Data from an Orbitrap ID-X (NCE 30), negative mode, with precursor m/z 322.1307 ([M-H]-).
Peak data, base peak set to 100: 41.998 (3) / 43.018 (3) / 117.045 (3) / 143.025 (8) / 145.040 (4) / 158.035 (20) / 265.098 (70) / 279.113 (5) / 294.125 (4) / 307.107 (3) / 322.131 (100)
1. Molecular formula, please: C17H17N5O2
2. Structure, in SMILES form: COC(C(=O)Nc1cccc(-c2nnnn2C)c1)c1ccccc1
3. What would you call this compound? 2-methoxy-N-[3-(1-methyl-1H-1,2,3,4-tetrazol-5-yl)phenyl]-2-phenylacetamide
